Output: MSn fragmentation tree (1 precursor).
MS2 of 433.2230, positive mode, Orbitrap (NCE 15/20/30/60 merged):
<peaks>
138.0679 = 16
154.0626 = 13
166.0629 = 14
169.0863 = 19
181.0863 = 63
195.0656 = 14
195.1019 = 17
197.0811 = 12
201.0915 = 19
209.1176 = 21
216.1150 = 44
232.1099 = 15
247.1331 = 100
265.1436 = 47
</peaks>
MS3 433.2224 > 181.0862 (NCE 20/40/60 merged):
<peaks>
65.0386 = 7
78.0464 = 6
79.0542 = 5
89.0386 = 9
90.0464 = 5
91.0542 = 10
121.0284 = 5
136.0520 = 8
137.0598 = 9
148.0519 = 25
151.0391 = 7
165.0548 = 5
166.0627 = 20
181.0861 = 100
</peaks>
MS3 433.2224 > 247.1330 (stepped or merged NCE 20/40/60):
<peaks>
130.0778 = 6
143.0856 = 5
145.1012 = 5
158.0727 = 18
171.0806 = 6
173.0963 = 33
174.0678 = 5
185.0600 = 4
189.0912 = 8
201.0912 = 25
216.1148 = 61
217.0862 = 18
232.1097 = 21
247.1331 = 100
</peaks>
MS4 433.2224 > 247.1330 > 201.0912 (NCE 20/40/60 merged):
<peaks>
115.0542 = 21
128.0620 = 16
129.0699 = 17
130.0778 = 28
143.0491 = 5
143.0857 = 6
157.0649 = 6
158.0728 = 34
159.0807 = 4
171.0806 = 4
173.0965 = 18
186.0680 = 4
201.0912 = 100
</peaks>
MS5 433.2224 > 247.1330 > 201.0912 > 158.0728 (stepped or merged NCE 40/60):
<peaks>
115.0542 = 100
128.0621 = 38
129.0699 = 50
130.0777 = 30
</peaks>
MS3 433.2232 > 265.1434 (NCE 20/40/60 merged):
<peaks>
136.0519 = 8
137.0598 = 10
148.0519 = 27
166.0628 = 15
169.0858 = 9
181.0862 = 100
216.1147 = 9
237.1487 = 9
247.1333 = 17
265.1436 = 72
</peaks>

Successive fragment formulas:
C24H33O7+ -(C14H20O4)-> C10H13O3+
C24H33O7+ -(C9H14O4)-> C15H19O3+ -(C2H6O)-> C13H13O2+ -(C2H3O)-> C11H10O+
C24H33O7+ -(C9H12O3)-> C15H21O4+
adduct: [M+H]+
formula: C24H32O7
class: Tetrahydrofuran lignans
np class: Shikimates and Phenylpropanoids; Lignans
smiles: COc1cc(C2OC(c3cc(OC)c(OC)c(OC)c3)C(C)C2C)cc(OC)c1OC
name: (2R,3R,4R,5R)-3,4-dimethyl-2,5-bis(3,4,5-trimethoxyphenyl)oxolane
